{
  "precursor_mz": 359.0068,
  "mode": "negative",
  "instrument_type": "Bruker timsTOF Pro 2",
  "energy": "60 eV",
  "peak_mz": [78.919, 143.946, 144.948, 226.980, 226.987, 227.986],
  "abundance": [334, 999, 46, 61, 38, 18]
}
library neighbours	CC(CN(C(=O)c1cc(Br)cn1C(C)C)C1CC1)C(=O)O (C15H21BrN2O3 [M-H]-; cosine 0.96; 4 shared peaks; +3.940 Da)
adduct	[M-H]-
formula	C13H17BrN2O3S
fragments	143.946 C4H3BrN-, 78.919 Br-
diagnostic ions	78.919 = bromide
smiles	CC(C)n1cc(Br)cc1C(=O)NC1(C(=O)O)CCSC1
